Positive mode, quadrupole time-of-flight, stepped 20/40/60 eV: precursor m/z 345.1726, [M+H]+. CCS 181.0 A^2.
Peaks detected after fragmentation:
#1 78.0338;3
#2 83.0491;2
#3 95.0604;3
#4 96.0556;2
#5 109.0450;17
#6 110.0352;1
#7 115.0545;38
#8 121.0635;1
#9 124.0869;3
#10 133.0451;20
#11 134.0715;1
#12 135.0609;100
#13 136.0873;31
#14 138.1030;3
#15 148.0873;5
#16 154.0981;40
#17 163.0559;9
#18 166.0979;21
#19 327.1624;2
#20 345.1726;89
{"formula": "C18H21FN4O2", "smiles": "c1ccc(F)c(C2(C(=O)NCC3CCOC3c3nnc(C)[nH]3)CC2)c1"}
